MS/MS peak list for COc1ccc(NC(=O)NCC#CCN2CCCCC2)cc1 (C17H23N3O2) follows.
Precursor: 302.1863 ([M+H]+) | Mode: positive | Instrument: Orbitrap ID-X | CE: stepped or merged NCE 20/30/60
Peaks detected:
41.0386[44] (C3H5+)
68.0493[779] (C4H6N+)
70.0650[23] (C4H8N+)
84.0806[150] (C5H10N+)
86.0963[24] (C5H12N+)
98.0963[62] (C6H12N+)
122.0599[126] (C7H8NO+)
123.0677[22] (C7H9NO+)
131.0727[21]
136.1120[46] (C9H14N+)
143.0728[72]
153.1386[47] (C9H17N2+)
154.1226[541]
159.0678[25]
174.0914[35]
179.1179[35] (C10H15N2O+)
217.0973[1000] (C12H13N2O2+)
302.1866[575] (C17H24N3O2+)
